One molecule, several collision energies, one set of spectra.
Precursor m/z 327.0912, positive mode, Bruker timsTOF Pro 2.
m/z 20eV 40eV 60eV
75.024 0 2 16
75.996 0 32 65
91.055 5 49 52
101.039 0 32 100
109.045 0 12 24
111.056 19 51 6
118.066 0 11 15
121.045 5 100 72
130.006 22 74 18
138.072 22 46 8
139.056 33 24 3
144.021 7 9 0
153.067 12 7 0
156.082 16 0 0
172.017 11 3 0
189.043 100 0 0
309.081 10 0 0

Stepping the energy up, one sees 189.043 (C7H10ClN2O2+) lose its lead to 101.039 (C8H5+).
Adduct: [M+H]+
Formula: C15H16ClFN2O3
Smiles: Cc1noc(Cl)c1CCC(=O)NC(CO)c1cccc(F)c1
